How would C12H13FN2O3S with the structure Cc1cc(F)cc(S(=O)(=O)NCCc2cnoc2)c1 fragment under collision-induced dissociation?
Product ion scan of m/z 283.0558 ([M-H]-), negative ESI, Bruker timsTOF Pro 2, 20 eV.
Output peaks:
188.019 100 C7H7FNO2S-
255.062 15 C11H12FN2O2S-
283.057 8 C12H12FN2O3S-
124.057 3
Ion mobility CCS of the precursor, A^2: 157.3
